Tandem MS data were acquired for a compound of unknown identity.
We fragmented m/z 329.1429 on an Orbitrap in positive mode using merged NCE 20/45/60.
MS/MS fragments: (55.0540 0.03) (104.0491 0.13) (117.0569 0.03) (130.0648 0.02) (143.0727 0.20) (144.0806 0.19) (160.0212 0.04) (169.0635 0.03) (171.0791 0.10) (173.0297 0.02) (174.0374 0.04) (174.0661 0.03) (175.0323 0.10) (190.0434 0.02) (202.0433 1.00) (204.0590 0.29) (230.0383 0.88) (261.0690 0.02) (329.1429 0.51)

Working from [M+H]+: M = 329.1429 - 1.0073 = 328.1356 Da.
Searched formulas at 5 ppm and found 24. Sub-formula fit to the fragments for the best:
C17H20N4OS -0.5 ppm, 99%
C11H19F3N4O4 -0.7 ppm, 83%
C16H22ClFN2O2 +0.7 ppm, 91%
C15H22FN2O3P +1.3 ppm, 91%
C17H20N4OS accounts for the largest share of fragment intensity and is selected (-0.5 ppm, RDBE 10).
With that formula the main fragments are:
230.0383 C11H8N3OS+, loss of C6H13N
204.0590 C10H10N3S+, loss of C7H11NO
202.0433 C10H8N3S+, loss of C7H13NO
55.0540 C4H7+, loss of C13H14N4OS
Possible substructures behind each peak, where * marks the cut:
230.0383 *C(=O)CSc1ccc(-c2ccncc2)nn1
204.0590 *CSc1ccc(-c2ccncc2)nn1
202.0433 *CSc1ccc(-c2ccncc2)nn1
So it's c1(-c2ccncc2)ccc(SCC(=O)NC2CCCCC2)nn1, which fits C17H20N4OS.
Heads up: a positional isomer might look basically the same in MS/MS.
